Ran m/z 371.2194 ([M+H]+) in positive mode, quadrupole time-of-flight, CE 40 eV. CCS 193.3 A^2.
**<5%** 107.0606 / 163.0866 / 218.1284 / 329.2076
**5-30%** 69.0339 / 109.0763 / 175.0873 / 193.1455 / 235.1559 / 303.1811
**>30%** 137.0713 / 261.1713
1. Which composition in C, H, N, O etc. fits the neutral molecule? C19H26N6O2
2. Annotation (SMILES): CC(=O)N1CCN(Cc2cccc(NC(=O)CCCn3cccn3)n2)CC1
